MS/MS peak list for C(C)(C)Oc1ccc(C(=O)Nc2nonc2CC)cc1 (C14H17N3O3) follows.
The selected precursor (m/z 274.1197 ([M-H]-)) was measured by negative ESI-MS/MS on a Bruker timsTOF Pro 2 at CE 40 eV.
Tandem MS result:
92.0264 [1000] "C4H2N3-"; 104.0256 [35] "C5H2N3-"; 117.0211 [131] "C7H3NO-"; 120.0214 [628] "C5H2N3O-"; 146.0245 [20]; 160.0274 [249]; 176.0219 [75]; 203.0815 [27]
